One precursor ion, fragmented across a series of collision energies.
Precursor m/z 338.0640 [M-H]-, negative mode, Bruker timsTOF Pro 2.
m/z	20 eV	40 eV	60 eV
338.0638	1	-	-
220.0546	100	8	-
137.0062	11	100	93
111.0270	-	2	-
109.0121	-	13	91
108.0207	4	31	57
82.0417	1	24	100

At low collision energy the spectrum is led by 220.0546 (C10H10N3OS-); at high energy, 82.0417 (C3H4N3-) takes over.
1. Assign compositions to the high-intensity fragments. 220.0546 C10H10N3OS-; 137.0062 C7H5OS-; 109.0121 C6H5S-; 108.0207 C4H2N3O-; 82.0417 C3H4N3-
2. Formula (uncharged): C14H17N3O3S2
3. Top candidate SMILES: Cc1ccc(CC(=O)Nc2ccnn2C2CCS(=O)(=O)C2)s1
